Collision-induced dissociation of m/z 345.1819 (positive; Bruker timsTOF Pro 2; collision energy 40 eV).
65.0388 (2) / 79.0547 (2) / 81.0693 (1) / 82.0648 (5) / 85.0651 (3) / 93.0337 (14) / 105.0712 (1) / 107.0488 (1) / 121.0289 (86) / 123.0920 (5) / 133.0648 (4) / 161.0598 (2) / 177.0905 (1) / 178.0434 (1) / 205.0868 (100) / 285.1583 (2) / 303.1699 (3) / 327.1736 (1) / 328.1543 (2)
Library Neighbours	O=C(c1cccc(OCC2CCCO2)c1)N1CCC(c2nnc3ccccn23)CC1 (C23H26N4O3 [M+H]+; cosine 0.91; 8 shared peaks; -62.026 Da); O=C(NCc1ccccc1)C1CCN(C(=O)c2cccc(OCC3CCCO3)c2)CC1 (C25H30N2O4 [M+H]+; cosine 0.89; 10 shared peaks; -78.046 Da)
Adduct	[M+H]+
Neutral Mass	344.1736
Formula	C19H24N2O4
Smiles	C1(=O)CC2CCC(CN1)N2C(=O)c1cccc(OCC2CCCO2)c1
